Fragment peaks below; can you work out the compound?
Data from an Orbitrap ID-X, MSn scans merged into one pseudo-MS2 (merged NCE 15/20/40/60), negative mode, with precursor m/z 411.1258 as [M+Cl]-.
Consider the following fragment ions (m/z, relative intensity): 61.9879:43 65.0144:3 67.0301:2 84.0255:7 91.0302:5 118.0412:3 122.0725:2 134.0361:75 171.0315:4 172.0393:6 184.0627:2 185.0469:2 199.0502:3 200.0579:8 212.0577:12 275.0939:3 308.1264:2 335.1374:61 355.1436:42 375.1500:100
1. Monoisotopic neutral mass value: 376.1572
2. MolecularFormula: C16H18F2N8O
3. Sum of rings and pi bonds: 11
4. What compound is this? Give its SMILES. O=C(Nc1cnn(Cc2nnc3n2CCCC3)c1)c1ccnn1CC(F)F
